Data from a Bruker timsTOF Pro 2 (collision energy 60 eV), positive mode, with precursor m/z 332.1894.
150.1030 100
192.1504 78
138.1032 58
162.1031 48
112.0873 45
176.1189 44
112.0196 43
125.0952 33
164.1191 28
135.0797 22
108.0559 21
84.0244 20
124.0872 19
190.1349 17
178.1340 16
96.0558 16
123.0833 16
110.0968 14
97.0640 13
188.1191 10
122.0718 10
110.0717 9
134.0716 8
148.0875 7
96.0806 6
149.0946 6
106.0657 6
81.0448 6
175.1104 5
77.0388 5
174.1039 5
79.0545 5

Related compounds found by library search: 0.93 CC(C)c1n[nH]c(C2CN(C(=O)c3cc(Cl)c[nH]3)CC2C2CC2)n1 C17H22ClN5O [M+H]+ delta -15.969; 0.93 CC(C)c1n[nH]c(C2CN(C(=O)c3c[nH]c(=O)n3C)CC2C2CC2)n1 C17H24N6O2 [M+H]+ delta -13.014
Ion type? [M+H]+
Mass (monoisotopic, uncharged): 331.1808
Formulas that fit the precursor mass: C14H23F2N5O2 (+0.4 ppm), C15H27FN3O2P (-1.1 ppm), C17H22FN5O (+3.9 ppm), C13H27F2NO6 (+4.5 ppm); 23 CHNOPSFCl formulas within 10 ppm
Formula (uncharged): C17H22FN5O
2D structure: CC(C)c1n[nH]c(C2CN(C(=O)c3cc(F)c[nH]3)CC2C2CC2)n1
